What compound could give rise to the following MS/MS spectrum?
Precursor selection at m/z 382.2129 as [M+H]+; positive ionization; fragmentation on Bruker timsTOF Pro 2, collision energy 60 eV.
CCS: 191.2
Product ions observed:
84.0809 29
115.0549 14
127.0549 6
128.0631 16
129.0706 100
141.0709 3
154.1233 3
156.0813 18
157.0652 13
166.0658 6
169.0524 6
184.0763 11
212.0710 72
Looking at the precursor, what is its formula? C22H28N3O3+
Fragment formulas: 212.0710 C13H10NO2+; 184.0763 C12H10NO+; 169.0524 C11H7NO+; 166.0658 C12H8N+; 156.0813 C11H10N+; 84.0809 C5H10N+
Determine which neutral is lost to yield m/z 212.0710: C9H18N2O
State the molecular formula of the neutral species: C22H27N3O3
RDB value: 11
Substructure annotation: amide, benzene ring, pyridine, piperidine
Annotated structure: CCCC(=O)NC1CCCN(C(=O)c2cc(-c3ccccc3)c(C)[nH]c2=O)C1
